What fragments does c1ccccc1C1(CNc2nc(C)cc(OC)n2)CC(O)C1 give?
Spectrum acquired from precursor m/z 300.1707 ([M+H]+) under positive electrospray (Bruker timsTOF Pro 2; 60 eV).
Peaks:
BEGIN PEAKS
77.039; 7 C6H5+
84.045; 12
91.055; 45 C7H7+
115.055; 31 C9H7+
123.056; 7 C6H7N2O+
127.055; 17 C10H7+
128.063; 100 C10H8+
164.082; 10 C8H10N3O+
END PEAKS
